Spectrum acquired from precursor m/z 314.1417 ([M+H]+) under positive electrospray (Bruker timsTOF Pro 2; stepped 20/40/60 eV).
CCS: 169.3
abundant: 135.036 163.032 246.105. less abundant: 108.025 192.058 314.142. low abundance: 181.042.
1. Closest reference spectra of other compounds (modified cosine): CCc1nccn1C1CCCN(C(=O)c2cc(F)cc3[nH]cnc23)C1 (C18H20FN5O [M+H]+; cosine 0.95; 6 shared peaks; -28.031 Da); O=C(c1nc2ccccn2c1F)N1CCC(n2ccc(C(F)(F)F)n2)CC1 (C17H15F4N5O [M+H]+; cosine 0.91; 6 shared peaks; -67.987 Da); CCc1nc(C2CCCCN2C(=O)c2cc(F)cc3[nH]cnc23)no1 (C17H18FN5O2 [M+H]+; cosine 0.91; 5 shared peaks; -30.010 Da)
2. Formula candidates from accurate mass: C16H16FN5O (+1.7 ppm), C16H24FNS2 (+3.2 ppm), C11H16F5N5 (+5.9 ppm), C18H19NO4 (+9.6 ppm); 34 CHNOPSFCl formulas within 10 ppm
3. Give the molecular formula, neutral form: C16H16FN5O
4. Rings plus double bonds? 11
5. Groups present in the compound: amide; benzene ring; piperidine; imidazole; aryl fluoride
6. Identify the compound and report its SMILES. c1nccn1C1CCCN(C(=O)c2cc(F)cc3[nH]cnc23)C1
